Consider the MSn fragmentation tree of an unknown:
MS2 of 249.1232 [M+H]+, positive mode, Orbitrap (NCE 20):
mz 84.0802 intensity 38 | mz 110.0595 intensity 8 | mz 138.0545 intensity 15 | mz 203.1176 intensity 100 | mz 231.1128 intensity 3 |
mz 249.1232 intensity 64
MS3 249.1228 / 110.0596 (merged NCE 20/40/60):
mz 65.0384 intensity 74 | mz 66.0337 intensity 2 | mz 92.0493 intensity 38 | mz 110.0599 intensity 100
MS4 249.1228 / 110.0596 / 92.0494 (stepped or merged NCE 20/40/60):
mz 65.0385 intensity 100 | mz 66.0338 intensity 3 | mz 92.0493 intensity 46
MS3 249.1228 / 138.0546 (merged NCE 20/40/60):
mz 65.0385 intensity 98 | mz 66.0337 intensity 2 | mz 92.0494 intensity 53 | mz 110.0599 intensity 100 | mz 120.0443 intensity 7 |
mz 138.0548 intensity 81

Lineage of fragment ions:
C13H17N2O3+, minus C7H9NO2 gives C6H8NO+, minus H2O gives C6H6N+
C13H17N2O3+, minus C6H9NO gives C7H8NO2+
{"formula": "C13H16N2O3", "smiles": "Cc1cccc(C(=O)N2CCCCC2C(=O)O)n1"}
